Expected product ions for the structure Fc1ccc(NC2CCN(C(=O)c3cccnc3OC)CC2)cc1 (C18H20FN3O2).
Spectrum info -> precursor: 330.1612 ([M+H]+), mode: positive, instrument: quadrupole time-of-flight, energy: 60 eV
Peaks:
<peaks>
	picco 136.040: 1000 (C7H6NO2+)
	picco 78.035: 690
	picco 108.045: 187
	picco 80.050: 186
	picco 106.029: 155
	picco 93.021: 29 (C5H3NO+)
</peaks>
